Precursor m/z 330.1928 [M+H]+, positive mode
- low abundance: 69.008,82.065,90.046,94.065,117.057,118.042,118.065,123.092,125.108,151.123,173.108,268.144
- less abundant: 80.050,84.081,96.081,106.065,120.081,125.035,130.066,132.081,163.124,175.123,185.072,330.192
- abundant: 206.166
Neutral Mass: 329.1852
Formula: C17H23N5O2
Fragments: 206.166 C12H20N3+; 175.123 C11H15N2+; 163.124 C10H15N2+; 120.081 C8H10N+; 84.081 C5H10N+
Smiles: Cc1conc1NC(=O)N(C)CC1CCN(C)C1c1cccnc1
Instrument: Bruker timsTOF Pro 2
Collision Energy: 20/40/60 eV combined
Ccs: 174.7
